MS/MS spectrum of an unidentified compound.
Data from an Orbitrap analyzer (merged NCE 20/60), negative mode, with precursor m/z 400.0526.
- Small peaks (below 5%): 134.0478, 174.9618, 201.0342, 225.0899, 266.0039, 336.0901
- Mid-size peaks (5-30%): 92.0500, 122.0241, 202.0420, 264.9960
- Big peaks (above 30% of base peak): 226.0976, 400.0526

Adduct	[M-H]-
Neutral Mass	401.0601
Precursor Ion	C19H15ClN3O3S-
Fragments	266.0039 C12H9ClNO2S-, 226.0976 C13H12N3O-, 201.0342 C7H9N2O3S-, 174.9618 C6H4ClO2S-, 92.0500 C6H6N-
Formula	C19H16ClN3O3S
Rdbe	13
Groups	amide, aniline nitrogen, sulfonamide, benzene ring, pyridine, aryl chloride
Smiles	O=C(NCc1ccccn1)c1ccc(NS(=O)(=O)c2cccc(Cl)c2)cc1
